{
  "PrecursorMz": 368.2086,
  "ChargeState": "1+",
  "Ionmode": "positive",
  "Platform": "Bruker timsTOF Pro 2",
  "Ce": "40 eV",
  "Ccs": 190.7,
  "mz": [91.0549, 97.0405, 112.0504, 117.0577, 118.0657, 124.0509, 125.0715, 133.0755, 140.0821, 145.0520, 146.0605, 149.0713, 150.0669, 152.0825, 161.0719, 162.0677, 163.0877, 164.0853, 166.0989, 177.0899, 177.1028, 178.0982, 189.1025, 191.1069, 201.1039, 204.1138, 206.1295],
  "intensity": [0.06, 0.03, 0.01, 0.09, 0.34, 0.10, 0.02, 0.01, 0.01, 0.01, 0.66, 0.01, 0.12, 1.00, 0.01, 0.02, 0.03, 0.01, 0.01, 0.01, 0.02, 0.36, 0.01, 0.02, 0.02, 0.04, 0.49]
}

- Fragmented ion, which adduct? [M+H]+
- Determine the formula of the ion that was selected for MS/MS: C20H26N5O2+
- Based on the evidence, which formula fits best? C20H25N5O2
- How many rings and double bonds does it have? 11
- Resolved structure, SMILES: c1cn(CC)c(=O)c(N2CCC(NC(=O)c3cccnc3C3CC3)CC2)n1
- Known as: 2-cyclopropyl-N-[1-(4-ethyl-3-oxo-3,4-dihydropyrazin-2-yl)piperidin-4-yl]pyridine-3-carboxamide
